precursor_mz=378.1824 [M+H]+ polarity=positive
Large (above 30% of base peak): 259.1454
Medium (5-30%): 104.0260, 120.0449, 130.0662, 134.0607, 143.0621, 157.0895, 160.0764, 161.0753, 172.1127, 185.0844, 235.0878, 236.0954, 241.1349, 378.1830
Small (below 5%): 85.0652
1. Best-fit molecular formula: C22H23N3O3
2. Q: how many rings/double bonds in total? 13
3. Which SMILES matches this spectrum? Cc1nc2ccccc2c(=O)n1-c1ccc(C(=O)N2CCCC(C)(O)C2)cc1
4. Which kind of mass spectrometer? Bruker timsTOF Pro 2
5. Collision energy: 60 eV
6. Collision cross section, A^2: 199.7
